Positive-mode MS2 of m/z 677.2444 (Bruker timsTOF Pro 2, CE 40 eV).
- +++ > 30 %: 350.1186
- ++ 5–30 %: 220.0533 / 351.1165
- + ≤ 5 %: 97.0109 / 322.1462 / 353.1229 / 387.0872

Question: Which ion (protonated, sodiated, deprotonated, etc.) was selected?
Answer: [2M+Na]+
Question: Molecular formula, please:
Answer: C16H19F2NO4
Question: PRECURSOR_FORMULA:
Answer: C32H38F4N2NaO8+
Question: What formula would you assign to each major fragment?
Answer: 220.0533 C13H8FNNa+
Question: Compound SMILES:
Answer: O=C(O)CCN(Cc1cccc(F)c1F)C(=O)C1CCCOC1
Question: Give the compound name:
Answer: 3-{N-[(2,3-difluorophenyl)methyl]-1-(oxan-3-yl)formamido}propanoic acid
